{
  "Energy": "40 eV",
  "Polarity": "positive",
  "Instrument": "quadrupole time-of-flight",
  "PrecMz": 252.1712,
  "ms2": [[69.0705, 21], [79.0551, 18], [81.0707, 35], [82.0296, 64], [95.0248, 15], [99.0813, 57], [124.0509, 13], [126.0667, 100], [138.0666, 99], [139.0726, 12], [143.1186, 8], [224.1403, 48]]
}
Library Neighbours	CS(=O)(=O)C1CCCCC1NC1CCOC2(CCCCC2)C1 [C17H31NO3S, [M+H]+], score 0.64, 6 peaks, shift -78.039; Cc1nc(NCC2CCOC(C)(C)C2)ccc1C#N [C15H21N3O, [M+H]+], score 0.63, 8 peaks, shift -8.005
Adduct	[M+H]+
Candidate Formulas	C13H21N3O2 (+2.2 ppm), C10H22FN3O3 (-2.4 ppm), C11H26NO3P (-4.4 ppm), C12H26ClNO2 (-5.1 ppm); 5 CHNOPSFCl formulas within 10 ppm
Formula	C13H21N3O2
Groups	pyrimidine
Name	6-ethoxy-N-methyl-N-[(oxan-4-yl)methyl]pyrimidin-4-amine
Smiles	CCOc1cc(N(C)CC2CCOCC2)ncn1
